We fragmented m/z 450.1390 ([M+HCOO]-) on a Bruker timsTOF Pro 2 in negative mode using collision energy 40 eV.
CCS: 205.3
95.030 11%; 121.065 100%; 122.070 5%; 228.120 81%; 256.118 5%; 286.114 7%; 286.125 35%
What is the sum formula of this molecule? C21H24FNO4S. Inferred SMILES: Cc1cccc(OCC(=O)N(Cc2ccc(F)cc2)C2CCS(=O)(=O)C2)c1C. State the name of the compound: 2-(2,3-dimethylphenoxy)-N-(1,1-dioxo-1lambda6-thiolan-3-yl)-N-[(4-fluorophenyl)methyl]acetamide.
